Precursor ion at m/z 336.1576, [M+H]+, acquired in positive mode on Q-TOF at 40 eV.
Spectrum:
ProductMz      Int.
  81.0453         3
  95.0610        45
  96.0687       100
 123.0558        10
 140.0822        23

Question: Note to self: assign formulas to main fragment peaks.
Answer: 140.0822 C6H10N3O+; 96.0687 C5H8N2+; 95.0610 C5H7N2+
Question: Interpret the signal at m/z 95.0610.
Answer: C5H7N2+
Question: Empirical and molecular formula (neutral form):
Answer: C17H17N7O
Question: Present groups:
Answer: amide, benzene ring, imidazole, pyrazole
Question: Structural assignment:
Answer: Cn1cncc1CC(=O)Nc1n[nH]c2c1c(-c1ccccc1)nn2C
